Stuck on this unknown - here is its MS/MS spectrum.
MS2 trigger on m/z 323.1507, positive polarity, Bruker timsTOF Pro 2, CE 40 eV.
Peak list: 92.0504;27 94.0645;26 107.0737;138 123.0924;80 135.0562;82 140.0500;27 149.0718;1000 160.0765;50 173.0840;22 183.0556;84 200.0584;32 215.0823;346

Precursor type [M+H]+; M(neutral) = 323.1507 - 1.0073 = 322.1434 Da.
Entry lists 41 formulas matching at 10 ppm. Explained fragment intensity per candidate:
C9H20FN8O2P +1.0 ppm, 97%
C18H18N4O2 +1.4 ppm, 99%
C11H15FN10O +6.2 ppm, 99%
Candidate C18H18N4O2 preferred (+1.4 ppm, RDBE 12); candidates such as C11H15FN10O achieve the same coverage only with more heteroatom kinds.
Product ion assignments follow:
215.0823 C12H11N2O2+, loss of C6H8N2
200.0584 C11H8N2O2+, loss of C7H11N2
183.0556 C11H7N2O+, loss of C7H12N2O
160.0765 C10H10NO+, loss of C8H9N3O
149.0718 C8H9N2O+, loss of C10H10N2O
135.0562 C7H7N2O+, loss of C11H12N2O
So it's COc1cc(CNC(=O)NCc2cccnc2)c2ccccc2n1, which fits C18H18N4O2.
